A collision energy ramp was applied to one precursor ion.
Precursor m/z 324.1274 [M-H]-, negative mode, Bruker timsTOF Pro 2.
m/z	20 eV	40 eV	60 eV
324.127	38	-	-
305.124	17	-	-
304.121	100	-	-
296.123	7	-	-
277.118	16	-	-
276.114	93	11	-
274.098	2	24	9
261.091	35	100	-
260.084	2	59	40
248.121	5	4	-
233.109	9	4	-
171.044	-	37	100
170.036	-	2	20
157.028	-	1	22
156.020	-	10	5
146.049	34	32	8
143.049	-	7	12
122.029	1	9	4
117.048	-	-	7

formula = C17H16FN5O
name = 4-ethyl-N-[2-fluoro-5-(5-methyl-1H-1,2,3,4-tetrazol-1-yl)phenyl]benzamide
smiles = CCc1ccc(C(=O)Nc2cc(-n3nnnc3C)ccc2F)cc1
